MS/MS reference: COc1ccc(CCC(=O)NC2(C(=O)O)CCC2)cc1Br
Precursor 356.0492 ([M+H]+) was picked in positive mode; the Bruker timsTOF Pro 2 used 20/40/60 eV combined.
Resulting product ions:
  70.066|99 "C4H8N+"
  77.039|21 "C6H5+"
  91.055|3 "C7H7+"
  98.061|10 "C5H8NO+"
  99.044|4 "C5H7O2+"
  105.034|16 "C7H5O+"
  116.071|100 "C5H10NO2+"
  134.074|3 "C9H10O+"
  198.976|91 "C8H8BrO+"
  212.992|3 "C9H10BrO+"
  310.044|15 "C14H17BrNO2+"
  340.035|3
  356.051|4 "C15H19BrNO4+"
Collision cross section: 167.7
